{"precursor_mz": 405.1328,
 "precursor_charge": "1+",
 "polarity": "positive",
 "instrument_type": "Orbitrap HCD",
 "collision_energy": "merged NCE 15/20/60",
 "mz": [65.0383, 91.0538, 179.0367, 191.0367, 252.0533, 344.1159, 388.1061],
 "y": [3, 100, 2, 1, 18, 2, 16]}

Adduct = [M+NH4]+
Formula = C19H18ClN3O4
Neutral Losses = H3N (ammonia from the adduct) to 388.1061
Diagnostic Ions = 91.0538 = benzyl/tropylium
Smiles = O=C1Nc2nc(Cl)ccc2C2(CCN(C(=O)OCc3ccccc3)CC2)O1
